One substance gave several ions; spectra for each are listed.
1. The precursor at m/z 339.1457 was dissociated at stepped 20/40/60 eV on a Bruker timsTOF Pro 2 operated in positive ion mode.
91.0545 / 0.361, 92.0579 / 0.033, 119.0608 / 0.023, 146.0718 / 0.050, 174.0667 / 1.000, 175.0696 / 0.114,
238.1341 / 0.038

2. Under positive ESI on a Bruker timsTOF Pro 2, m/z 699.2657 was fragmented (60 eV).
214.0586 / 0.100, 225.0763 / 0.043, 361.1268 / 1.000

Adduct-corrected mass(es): 338.1384 from 339.1457 as [M+H]+, 338.1382 from 699.2657 as [2M+Na]+.
FORMULA	C18H18N4O3
FRAGMENTS	from the [M+H]+ precursor, 174.0667 C9H8N3O+; 146.0718 C8H8N3+; 91.0545 C7H7+
SMILES	c1ccc(COC(=O)CNC(=O)c2cnn3c(C)cc(C)nc23)cc1
NAME	benzyl 2-({5,7-dimethylpyrazolo[1,5-a]pyrimidin-3-yl}formamido)acetate
